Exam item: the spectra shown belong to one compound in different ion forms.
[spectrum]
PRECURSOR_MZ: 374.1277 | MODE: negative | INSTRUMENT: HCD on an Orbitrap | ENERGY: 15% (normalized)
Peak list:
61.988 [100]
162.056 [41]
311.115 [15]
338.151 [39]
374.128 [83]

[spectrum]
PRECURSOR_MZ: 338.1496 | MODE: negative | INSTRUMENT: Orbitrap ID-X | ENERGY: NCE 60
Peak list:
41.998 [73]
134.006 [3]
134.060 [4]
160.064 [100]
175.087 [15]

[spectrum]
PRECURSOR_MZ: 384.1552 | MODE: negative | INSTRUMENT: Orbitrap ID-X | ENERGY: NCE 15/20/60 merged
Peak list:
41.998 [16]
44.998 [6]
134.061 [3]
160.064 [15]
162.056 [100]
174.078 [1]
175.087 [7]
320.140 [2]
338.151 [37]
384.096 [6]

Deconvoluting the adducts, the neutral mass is 339.1583 from 374.1277 as [M+Cl]-; 339.1569 from 338.1496 as [M-H]-; 339.1570 from 384.1552 as [M+HCOO]-.
1. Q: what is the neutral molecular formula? C19H21N3O3
2. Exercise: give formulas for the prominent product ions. from the [M+Cl]- precursor, 338.151 C19H20N3O3-; 162.056 C9H8NO2-
3. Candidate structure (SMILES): CN1C(=O)CCc2cc(NC(=O)NCC(O)c3ccccc3)ccc21
